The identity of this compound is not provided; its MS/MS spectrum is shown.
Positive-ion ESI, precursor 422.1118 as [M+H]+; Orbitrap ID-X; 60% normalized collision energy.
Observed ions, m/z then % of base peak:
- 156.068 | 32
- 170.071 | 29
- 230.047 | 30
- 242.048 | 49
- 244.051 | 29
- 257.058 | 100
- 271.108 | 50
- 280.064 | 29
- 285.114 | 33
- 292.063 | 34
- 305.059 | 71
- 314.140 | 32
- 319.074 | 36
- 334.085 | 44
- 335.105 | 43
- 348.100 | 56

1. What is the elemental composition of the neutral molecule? C20H16ClN7O2
2. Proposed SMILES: CN(CC(=O)O)c1ncc(-c2nnnn2-c2ccccc2)c(-c2ccc(Cl)cc2)n1
